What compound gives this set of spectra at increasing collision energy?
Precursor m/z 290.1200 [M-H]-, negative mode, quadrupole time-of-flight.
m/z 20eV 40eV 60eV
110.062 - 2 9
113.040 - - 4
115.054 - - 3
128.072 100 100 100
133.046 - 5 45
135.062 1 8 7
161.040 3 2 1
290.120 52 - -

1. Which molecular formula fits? C16H18FNO3
2. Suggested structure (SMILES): C(=CCC(=O)NC1CCC(C(=O)O)C1)c1ccc(F)cc1
